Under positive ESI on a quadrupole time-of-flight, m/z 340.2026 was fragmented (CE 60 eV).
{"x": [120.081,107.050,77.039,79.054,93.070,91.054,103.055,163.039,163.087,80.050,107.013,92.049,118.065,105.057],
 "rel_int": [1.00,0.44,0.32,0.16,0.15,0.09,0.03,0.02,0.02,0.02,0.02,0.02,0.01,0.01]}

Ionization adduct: [M+H]+. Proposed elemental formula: C20H25N3O2. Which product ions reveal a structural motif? 91.054 = benzyl/tropylium; 77.039 = phenyl. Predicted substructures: urea, benzene ring, pyridine. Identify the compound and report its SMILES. c1(CNC(=O)N2Cc3ccccc3OC(C)(C)C2)ccc(C)c(C)n1.
